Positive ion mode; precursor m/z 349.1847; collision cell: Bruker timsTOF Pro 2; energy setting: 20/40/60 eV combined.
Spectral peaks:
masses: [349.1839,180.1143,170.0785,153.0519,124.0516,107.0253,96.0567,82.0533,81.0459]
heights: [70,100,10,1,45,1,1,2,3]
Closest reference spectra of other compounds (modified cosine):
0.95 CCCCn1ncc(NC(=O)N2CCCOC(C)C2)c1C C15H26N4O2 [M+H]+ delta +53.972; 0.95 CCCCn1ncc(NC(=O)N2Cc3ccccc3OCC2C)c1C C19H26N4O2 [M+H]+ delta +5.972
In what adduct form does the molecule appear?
[M+H]+
Suggest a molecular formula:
C18H22F2N4O
Can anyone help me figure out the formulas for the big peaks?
180.1143 C9H14N3O+; 170.0785 C9H10F2N+; 124.0516 C5H6N3O+
Translate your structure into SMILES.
C(CC)Cn1ncc(NC(=O)N2CCc3c(F)ccc(F)c3C2)c1C
